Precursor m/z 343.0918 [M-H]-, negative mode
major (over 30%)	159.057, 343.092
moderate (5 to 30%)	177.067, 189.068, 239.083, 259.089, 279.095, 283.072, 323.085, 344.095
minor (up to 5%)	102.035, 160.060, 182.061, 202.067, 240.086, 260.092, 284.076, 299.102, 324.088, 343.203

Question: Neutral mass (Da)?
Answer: 344.0984
Question: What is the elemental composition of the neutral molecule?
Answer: C15H15F3N2O4
Question: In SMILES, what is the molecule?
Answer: CNC(=O)c1cccc(C(=O)N2CC(C(=O)O)C(C(F)(F)F)C2)c1
Question: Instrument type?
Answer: Bruker timsTOF Pro 2
Question: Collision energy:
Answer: 20 eV
Question: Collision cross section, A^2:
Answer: 169.2
